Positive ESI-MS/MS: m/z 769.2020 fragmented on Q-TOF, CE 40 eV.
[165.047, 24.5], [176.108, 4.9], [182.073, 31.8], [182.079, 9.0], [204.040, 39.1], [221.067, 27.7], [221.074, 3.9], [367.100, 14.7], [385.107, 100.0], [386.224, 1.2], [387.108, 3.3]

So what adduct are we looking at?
[2M+H]+
What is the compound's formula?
C19H17ClN4O3
2D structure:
Cc1cc(C(=O)NCC2(c3ccc(Cl)cc3)CC2)nc2nc(O)[nH]c(=O)c12
